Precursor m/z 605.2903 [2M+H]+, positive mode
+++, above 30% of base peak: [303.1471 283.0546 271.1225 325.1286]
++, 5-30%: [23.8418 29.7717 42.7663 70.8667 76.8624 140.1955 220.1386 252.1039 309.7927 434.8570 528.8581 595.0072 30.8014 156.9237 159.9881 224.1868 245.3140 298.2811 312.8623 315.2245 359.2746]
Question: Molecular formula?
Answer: C12H22N4O3S
Question: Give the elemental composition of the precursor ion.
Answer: C24H45N8O6S2+
Question: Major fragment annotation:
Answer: 303.1471 C12H23N4O3S+, 271.1225 C11H19N4O2S+
Question: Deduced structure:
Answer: Cn1cnnc1C1CCCN(S(=O)(=O)CC(C)OC)C1
Question: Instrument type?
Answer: Bruker timsTOF Pro 2
Question: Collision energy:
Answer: 20/40/60 eV combined
Question: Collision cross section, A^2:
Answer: 228.4
